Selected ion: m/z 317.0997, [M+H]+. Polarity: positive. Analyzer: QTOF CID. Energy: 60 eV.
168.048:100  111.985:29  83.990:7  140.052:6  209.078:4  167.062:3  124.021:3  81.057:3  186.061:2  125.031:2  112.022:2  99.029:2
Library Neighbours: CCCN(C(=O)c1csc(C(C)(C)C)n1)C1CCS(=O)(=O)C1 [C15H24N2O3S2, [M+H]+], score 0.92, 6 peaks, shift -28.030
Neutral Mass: 316.0915
Formula: C13H20N2O3S2
Smiles: CC1C(NC(=O)c2csc(C(C)(C)C)n2)CCS1(=O)=O
